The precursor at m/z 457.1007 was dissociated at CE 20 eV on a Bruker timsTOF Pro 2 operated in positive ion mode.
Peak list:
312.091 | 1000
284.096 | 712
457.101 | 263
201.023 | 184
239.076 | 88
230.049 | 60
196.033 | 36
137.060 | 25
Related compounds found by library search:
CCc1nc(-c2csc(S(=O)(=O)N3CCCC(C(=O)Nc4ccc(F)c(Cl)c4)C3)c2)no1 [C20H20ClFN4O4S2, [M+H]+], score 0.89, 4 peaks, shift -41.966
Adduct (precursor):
[M+H]+
Molecular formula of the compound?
C20H22ClFN2O5S
Which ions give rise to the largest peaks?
312.091 C14H18NO5S+, 284.096 C13H18NO4S+, 196.033 C10H8ClFN+
Elucidated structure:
COc1ccc(S(=O)(=O)N2CCC(C(=O)Nc3cc(Cl)ccc3F)CC2)cc1OC
Identified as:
N-(5-chloro-2-fluorophenyl)-1-(3,4-dimethoxybenzenesulfonyl)piperidine-4-carboxamide
